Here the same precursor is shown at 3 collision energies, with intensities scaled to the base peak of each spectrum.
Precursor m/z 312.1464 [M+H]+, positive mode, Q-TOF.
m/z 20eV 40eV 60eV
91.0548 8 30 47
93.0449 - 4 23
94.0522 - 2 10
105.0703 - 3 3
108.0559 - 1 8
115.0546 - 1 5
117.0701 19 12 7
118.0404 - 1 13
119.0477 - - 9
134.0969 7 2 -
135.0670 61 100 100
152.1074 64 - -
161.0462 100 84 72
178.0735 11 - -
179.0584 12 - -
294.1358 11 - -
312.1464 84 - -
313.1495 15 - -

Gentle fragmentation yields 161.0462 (C7H5N4O+) as the main ion, while stronger fragmentation makes 135.0670 (C6H7N4+) the main ion.
Propose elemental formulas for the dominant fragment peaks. 294.1358 C16H16N5O+, 178.0735 C7H8N5O+, 161.0462 C7H5N4O+, 152.1074 C9H14NO+, 135.0670 C6H7N4+, 118.0404 C6H4N3+, 117.0701 C9H9+, 91.0548 C7H7+
Empirical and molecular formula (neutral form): C16H17N5O2
Resolved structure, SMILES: O=C(Nc1nc2ccccn2n1)NC(CO)Cc1ccccc1
